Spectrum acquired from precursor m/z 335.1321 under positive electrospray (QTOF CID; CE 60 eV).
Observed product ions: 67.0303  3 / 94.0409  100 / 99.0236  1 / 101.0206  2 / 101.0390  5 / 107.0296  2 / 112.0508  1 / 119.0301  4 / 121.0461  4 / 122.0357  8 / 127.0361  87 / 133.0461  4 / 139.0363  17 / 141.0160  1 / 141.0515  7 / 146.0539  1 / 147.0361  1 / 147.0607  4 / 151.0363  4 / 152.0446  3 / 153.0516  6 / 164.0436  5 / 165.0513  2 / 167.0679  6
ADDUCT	[M+H]+
FORMULA	C16H16F2N4O2
GROUPS	amide; benzene ring; aryl fluoride
SMILES	Nc1nccnc1C(=O)NC1(c2ccc(F)cc2F)CCOCC1
